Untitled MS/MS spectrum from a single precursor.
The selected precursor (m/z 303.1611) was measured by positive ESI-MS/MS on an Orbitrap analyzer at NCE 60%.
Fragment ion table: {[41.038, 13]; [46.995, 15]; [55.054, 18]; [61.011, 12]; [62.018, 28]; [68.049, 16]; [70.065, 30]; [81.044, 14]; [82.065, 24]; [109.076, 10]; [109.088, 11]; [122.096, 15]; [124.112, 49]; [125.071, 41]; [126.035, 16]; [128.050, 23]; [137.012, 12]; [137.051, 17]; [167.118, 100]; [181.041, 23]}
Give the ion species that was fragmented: [M+H]+. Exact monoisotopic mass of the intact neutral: 302.1543. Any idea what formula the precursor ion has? C16H20FN4O+. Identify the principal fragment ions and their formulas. 167.118 C9H15N2O+, 137.051 C7H6FN2+, 125.071 C6H9N2O+, 124.112 C8H14N+, 82.065 C5H8N+, 70.065 C4H8N+, 68.049 C4H6N+, 55.054 C4H7+. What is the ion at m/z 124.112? C8H14N+. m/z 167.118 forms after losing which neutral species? C7H5FN2. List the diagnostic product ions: 70.065 = pyrrolinium (proline/pyrrolidine immonium). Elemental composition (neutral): C16H19FN4O. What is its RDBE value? 9. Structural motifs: amide, tertiary amine, pyridine, pyrrolidine, imidazole, aryl fluoride. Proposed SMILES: CC1CN(C2CC2)CC1NC(=O)c1ncc2c(F)cccn12.
